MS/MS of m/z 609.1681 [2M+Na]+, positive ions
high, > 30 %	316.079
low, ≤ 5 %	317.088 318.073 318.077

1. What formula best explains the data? C12H17F2NO3S
2. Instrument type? Bruker timsTOF Pro 2
3. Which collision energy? 20 eV
4. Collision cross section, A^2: 221.7
